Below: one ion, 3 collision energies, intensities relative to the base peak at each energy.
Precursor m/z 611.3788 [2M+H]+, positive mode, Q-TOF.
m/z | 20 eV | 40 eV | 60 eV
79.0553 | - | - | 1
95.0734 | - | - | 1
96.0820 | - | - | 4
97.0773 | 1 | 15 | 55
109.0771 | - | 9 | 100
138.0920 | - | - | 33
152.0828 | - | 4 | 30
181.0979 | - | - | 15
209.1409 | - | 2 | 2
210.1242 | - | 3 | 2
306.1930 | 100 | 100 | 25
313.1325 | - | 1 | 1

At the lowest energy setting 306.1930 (C15H24N5O2+) is the base peak; at the highest, 109.0771 (C6H9N2+) is.
Main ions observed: 306.1930 C15H24N5O2+, 181.0979 C9H13N2O2+, 152.0828 C7H10N3O+, 138.0920 C8H12NO+, 109.0771 C6H9N2+, 97.0773 C5H9N2+. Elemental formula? C15H23N5O2. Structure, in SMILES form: CCC(NC(=O)NCc1c(C)n[nH]c1C)c1c(C)noc1C.
